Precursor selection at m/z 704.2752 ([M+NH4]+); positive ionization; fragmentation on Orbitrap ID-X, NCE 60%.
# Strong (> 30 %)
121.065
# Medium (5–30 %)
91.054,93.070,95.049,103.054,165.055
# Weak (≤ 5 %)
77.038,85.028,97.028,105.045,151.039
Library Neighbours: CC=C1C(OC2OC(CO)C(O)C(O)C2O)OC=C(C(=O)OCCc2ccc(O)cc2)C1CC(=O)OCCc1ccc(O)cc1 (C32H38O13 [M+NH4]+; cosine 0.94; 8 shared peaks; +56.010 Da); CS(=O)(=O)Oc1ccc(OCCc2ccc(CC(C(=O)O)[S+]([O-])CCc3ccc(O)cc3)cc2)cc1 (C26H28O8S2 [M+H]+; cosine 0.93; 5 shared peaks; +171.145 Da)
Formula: C31H42O17
Class: Terpene glycosides
Smiles: CC=C1C(OC2OC(COC3OC(CO)C(O)C(O)C3O)C(O)C(O)C2O)OC=C(C(=O)OC)C1CC(=O)OCCc1ccc(O)cc1
Name: Excelside b
Reported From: Fraxinus excelsior, Fraxinus angustifolia
